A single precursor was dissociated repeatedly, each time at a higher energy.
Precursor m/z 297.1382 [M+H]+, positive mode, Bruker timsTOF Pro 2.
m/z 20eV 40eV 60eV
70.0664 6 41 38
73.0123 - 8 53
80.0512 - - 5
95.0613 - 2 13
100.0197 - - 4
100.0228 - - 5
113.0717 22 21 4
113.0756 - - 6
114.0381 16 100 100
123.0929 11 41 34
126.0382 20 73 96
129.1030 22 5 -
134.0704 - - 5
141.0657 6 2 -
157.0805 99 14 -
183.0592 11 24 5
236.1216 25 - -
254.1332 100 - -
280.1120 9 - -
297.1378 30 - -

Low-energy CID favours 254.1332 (C12H20N3OS+), whereas high-energy CID favours 114.0381 (C5H8NS+).
- Fragment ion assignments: 254.1332 C12H20N3OS+; 236.1216 C12H18N3S+; 183.0592 C8H11N2OS+; 157.0805 C7H13N2S+; 129.1030 C6H13N2O+; 126.0382 C6H8NS+; 123.0929 C7H11N2+; 114.0381 C5H8NS+
- What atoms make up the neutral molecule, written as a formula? C13H20N4O2S
- Give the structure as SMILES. C1CCC(C(=O)N(C)CCc2ncc(C)s2)N1C(N)=O
